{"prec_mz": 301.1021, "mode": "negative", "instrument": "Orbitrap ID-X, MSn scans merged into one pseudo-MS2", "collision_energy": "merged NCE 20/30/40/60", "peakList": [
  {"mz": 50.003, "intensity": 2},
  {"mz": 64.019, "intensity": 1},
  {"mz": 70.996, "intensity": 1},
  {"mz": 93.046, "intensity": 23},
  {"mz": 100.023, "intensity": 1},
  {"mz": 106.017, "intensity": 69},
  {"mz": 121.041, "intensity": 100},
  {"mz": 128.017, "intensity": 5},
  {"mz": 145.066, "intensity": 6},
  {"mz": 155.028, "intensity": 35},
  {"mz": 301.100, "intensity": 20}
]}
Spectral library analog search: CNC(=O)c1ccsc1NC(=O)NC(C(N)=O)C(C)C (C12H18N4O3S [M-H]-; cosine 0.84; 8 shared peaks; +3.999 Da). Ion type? [M-H]-. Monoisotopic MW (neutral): 302.1089. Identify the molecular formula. C16H18N2O2S. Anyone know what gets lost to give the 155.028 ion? C10H10O. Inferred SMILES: CNC(=O)c1ccsc1NC(=O)Cc1ccc(C)cc1C.
